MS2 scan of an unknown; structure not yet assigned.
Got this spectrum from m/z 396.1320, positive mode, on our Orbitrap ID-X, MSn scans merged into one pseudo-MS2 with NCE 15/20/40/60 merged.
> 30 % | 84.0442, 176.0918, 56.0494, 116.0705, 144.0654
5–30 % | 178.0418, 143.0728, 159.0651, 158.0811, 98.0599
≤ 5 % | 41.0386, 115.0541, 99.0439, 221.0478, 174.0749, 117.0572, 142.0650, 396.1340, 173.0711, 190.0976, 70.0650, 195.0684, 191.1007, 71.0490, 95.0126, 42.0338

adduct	[M+H]+
formula	C18H22ClN3O5
smiles	COC(=O)CCC(NC(=O)NCCc1c[nH]c2ccc(Cl)cc12)C(=O)OC
